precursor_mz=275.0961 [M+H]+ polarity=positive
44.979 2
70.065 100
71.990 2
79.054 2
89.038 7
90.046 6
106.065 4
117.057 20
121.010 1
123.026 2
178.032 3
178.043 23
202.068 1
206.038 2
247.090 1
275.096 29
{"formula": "C13H14N4OS", "smiles": "C1(C(=O)Nc2snnc2-c2ccccc2)CCCN1", "instrument": "Orbitrap ID-X, MSn scans merged into one pseudo-MS2", "collision_energy": "NCE 20/30/40/60 merged"}
